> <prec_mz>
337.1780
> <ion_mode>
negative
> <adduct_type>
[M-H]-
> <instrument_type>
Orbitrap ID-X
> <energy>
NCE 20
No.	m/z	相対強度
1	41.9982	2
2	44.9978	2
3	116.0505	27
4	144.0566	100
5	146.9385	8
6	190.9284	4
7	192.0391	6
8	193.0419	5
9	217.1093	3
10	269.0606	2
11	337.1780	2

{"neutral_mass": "338.1855", "precursor_ion": "C18H21N6O-", "fragments": "217.1093 C11H13N4O-; 144.0566 C8H6N3-", "diagnostic_ions": "41.9982 = cyanate", "formula": "C18H22N6O", "rdbe": "11", "groups": "amide; benzene ring; pyrazole", "smiles": "Cc1c(C(=O)NCCn2cc(-c3ccccc3)nn2)cnn1C(C)C"}
